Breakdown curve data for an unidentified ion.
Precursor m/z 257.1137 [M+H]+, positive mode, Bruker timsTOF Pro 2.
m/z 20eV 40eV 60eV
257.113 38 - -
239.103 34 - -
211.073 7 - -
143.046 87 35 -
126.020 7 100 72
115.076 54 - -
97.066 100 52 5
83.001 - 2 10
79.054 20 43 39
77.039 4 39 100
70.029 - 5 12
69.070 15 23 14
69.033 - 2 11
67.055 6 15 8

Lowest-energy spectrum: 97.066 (C6H9O+) on top. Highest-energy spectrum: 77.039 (C6H5+) on top.
FRAGMENTS	239.103 C11H15N2O4+, 143.046 C5H7N2O3+, 126.020 C5H4NO3+, 115.076 C6H11O2+, 97.066 C6H9O+, 79.054 C6H7+, 77.039 C6H5+, 70.029 C3H4NO+
FORMULA	C11H16N2O5
SMILES	COc1cc(C(=O)NC2(CCO)CCOC2)on1
